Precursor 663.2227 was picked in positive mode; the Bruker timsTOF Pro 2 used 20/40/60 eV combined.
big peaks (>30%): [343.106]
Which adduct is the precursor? [2M+Na]+. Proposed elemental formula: C19H16N2O3.
